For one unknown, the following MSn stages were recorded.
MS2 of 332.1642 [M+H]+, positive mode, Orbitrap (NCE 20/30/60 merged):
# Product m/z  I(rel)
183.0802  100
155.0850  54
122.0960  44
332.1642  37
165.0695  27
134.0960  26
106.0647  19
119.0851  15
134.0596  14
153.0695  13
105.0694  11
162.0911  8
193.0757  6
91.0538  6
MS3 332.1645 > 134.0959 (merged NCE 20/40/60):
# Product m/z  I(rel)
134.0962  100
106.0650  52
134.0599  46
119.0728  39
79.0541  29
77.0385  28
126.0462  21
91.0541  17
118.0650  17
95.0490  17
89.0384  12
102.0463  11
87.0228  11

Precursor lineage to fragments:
C22H22NO2+ -(C13H10O2)-> C9H12N+
{"formula": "C22H21NO2", "smiles": "CCc1ccc(NC(=O)COc2ccccc2-c2ccccc2)cc1"}
